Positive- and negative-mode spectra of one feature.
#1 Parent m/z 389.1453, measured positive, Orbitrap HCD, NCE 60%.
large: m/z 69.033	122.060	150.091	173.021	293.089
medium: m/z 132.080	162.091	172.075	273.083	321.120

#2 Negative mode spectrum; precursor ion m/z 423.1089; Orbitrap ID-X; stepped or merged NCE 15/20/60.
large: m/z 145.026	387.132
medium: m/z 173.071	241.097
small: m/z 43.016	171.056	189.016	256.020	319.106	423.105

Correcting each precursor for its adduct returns 388.1380 from 389.1453 as [M+H]+; 388.1395 from 423.1089 as [M+Cl]-.
1. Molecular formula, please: C21H19F3N2O2
2. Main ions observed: from the [M+H]+ precursor, 293.089 C15H12F3N2O+, 173.021 C8H4F3O+, 132.080 C9H10N+, 122.060 C7H8NO+, 69.033 C4H5O+
3. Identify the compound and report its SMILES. O=C(Nc1ccc2c(c1)N(C(=O)C1CC1)CCC2)c1ccc(C(F)(F)F)cc1
